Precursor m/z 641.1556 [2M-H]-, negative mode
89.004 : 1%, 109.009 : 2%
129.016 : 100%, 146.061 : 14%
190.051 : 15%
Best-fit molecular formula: C16H13F2NO4
Top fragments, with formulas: 190.051 C10H8NO3-, 146.061 C9H8NO-, 129.016 C6H3F2O-
What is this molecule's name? 3-{[2-(2,4-difluorophenoxy)ethyl]carbamoyl}benzoic acid
Compound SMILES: O=C(O)c1cccc(C(=O)NCCOc2ccc(F)cc2F)c1
Instrument: Bruker timsTOF Pro 2
Which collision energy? 60 eV
Collision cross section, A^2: 246.8
